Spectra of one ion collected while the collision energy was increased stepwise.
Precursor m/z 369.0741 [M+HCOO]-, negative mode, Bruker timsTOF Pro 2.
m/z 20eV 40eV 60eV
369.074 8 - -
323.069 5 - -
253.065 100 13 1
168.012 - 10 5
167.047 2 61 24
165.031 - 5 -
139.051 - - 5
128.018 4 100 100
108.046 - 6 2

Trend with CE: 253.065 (C11H13N2O3S-) dominant early, 128.018 (C5H6NOS-) dominant late.
Question: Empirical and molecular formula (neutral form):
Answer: C12H15F3N2O3S
Question: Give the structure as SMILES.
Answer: Cc1sc(=O)n(CC(=O)N2CCC(O)(C(F)(F)F)C2)c1C
Question: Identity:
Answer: 3-{2-[3-hydroxy-3-(trifluoromethyl)pyrrolidin-1-yl]-2-oxoethyl}-4,5-dimethyl-2,3-dihydro-1,3-thiazol-2-one
